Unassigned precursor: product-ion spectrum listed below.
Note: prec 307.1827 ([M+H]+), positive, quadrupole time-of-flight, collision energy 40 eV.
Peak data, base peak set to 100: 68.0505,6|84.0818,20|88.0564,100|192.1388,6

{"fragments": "192.1388 C12H18NO+; 88.0564 C4H7FN+; 84.0818 C5H10N+; 68.0505 C4H6N+", "formula": "C17H23FN2O2", "groups": "amide; secondary amine; benzene ring; piperidine; pyrrolidine", "smiles": "Cc1ccc(OC2CCN(C(=O)C3CC(F)CN3)CC2)cc1"}
